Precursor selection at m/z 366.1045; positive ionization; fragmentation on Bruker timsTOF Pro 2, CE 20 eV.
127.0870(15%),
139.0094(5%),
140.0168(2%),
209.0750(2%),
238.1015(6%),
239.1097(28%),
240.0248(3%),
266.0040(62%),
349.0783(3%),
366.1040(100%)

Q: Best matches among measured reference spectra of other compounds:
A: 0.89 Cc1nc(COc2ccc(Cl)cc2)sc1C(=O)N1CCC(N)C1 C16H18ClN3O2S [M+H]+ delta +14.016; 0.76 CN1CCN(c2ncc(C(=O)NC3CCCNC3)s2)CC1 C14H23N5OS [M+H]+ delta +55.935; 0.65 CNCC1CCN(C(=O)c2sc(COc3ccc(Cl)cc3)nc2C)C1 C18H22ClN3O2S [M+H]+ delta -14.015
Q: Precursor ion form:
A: [M+H]+
Q: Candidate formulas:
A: C12H23ClF3N3S2 (-0.5 ppm), C11H15F3N7O2P (-1.3 ppm), C17H20ClN3O2S (+2.0 ppm), C13H19NO11 (+3.9 ppm); 115 CHNOPSFCl formulas within 10 ppm
Q: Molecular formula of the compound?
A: C17H20ClN3O2S
Q: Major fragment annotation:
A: 266.0040 C12H9ClNO2S+; 238.1015 C11H16N3OS+; 127.0870 C6H11N2O+
Q: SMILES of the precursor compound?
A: Cc1nc(COc2ccc(Cl)cc2)sc1C(=O)N1CCC(CN)C1
